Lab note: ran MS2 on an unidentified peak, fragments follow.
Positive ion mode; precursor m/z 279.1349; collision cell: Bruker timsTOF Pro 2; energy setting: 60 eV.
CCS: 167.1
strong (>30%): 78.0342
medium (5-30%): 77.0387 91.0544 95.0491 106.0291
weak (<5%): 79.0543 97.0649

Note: [M+H]+ assumed; M = 279.1349 - 1.0073 = 278.1276 Da.
20 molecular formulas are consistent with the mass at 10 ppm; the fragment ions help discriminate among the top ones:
C15H14N6 -1.3 ppm, 100%
C14H18N2O4 +3.5 ppm, 100%
C12H15FN6O -5.4 ppm, 100%
C14H19ClN4 -7.9 ppm, 100%
Fragment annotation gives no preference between C14H18N2O4 and C15H14N6; C14H18N2O4 is the formula (+3.5 ppm, RDBE 7).
Breaking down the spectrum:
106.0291 C6H4NO+, loss of C8H15NO3
95.0491 C6H7O+, loss of C8H12N2O3
91.0544 C7H7+, loss of C7H12N2O4
78.0342 C5H4N+, loss of C9H15NO4
77.0387 C6H5+, loss of C8H14N2O4
Structural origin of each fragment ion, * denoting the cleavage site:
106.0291 *C(=O)c1ccccn1
95.0491 *C(*)C1CCOCC1
78.0342 *c1ccccn1
Verdict: 2-(oxan-4-yl)-3-[(pyridin-2-yl)formamido]propanoic acid, formula C14H18N2O4, SMILES O=C(O)C(CNC(=O)c1ccccn1)C1CCOCC1.
